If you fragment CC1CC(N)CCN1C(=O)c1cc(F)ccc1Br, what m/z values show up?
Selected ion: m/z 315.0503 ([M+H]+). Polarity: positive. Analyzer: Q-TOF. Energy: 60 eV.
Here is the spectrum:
strong (>30%): 172.9406
medium (5-30%): 94.0219
weak (<5%): 93.0142 112.0325 152.9343
